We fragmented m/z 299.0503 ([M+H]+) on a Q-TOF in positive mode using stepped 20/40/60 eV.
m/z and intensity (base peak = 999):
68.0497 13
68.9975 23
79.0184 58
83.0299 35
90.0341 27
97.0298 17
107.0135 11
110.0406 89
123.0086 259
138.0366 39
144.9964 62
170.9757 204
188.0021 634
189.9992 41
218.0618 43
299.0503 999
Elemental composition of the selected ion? C12H12FN2O4S+
What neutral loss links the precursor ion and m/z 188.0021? C6H6FN
Assigned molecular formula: C12H11FN2O4S
Which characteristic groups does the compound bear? amide; sulfonamide; benzene ring; furan; aryl fluoride
Assigned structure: Cc1oc(C(=O)Nc2ccccc2F)cc1S(N)(=O)=O
